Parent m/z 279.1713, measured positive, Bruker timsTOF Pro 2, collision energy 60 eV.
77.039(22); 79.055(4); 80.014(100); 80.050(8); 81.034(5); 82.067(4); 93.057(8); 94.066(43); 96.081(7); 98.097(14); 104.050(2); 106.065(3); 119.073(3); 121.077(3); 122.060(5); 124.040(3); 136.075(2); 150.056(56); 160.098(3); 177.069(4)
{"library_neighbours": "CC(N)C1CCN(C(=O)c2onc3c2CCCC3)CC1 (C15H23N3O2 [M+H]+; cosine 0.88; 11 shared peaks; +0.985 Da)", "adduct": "[M+H]+", "neutral_mass": "278.1630", "formula": "C15H22N2O3", "smiles": "CCC1(C)CN(C(=O)c2onc3c2CCCC3)CCO1"}
